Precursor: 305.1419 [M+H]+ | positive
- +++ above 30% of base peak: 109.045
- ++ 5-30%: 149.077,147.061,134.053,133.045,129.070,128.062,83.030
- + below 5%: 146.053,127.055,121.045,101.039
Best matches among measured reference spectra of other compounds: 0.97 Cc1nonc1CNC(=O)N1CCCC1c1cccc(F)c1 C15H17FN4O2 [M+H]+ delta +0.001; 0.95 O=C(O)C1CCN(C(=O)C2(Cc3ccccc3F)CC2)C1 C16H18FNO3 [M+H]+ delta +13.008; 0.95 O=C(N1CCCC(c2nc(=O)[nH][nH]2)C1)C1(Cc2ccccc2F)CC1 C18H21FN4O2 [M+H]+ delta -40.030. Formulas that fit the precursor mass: C8H17FN10S (+1.3 ppm), C15H17FN4O2 (+3.5 ppm), C15H25FOS2 (+5.1 ppm), C8H14F2N10O (+8.6 ppm); 35 CHNOPSFCl formulas within 10 ppm. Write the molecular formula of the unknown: C15H17FN4O2. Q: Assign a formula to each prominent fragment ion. 149.077 C10H10F+; 147.061 C10H8F+; 146.053 C10H7F+; 134.053 C9H7F+; 133.045 C9H6F+; 129.070 C10H9+; 109.045 C7H6F+. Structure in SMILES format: Cc1nonc1CNC(=O)N1CCC(c2cccc(F)c2)C1. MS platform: Bruker timsTOF Pro 2. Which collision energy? 60 eV. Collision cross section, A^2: 173.3.
